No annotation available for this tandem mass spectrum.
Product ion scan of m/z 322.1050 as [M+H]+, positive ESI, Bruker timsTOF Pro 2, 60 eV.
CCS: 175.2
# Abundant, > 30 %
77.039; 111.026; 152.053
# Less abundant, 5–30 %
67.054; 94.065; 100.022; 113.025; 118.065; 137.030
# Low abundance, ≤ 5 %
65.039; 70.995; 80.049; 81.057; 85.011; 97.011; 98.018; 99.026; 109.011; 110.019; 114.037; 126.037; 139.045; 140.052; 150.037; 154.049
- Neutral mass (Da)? 321.0970
- Identify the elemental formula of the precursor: C15H20N3OS2+
- Which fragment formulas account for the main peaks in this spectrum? 152.053 C8H10NS+, 150.037 C8H8NS+, 139.045 C7H9NS+, 137.030 C7H7NS+, 111.026 C6H7S+, 100.022 C4H6NS+, 97.011 C5H5S+, 85.011 C4H5S+
- Identify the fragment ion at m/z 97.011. C5H5S+
- Precursor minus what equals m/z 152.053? C7H10N2OS
- Best-fit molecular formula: C15H19N3OS2
- Calculate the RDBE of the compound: 8
- List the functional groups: urea; pyrrolidine; thiophene; thiazole
- Compound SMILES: Cc1nc(C2CCCN2C(=O)NCc2cscc2C)cs1
